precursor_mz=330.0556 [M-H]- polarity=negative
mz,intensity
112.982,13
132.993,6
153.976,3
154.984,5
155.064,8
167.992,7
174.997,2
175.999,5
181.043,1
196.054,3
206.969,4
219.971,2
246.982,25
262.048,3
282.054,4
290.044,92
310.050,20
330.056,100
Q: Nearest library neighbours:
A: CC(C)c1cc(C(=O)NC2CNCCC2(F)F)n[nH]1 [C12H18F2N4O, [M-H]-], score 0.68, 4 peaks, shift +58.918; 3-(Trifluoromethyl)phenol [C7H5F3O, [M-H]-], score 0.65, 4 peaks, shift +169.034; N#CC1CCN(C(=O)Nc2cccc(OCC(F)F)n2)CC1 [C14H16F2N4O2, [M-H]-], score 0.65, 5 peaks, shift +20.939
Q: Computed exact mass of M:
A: 331.0625
Q: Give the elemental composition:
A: C13H15F2N3OS2
Q: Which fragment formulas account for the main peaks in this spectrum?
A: 310.050 C13H13FN3OS2-; 290.044 C13H12N3OS2-; 167.992 C7H3FNOS-; 155.064 C7H11N2S-; 132.993 C5H3F2S-
Q: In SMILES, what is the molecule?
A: C(C)(C)(C)c1nnc(CNC(=O)c2ccsc2C(F)F)s1
Q: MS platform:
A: Bruker timsTOF Pro 2
Q: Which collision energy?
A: 20 eV
Q: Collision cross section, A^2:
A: 177.3
